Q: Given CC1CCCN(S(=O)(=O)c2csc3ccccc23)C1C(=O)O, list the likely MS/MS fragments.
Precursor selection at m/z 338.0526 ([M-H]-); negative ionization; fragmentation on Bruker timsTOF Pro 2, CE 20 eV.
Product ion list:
mz         int (%)    assignment
196.9738   100        C8H5O2S2-
338.0529   57         C15H16NO4S2-
133.0114   22         C8H5S-
294.0629   7          C14H16NO2S2-
230.1002   3
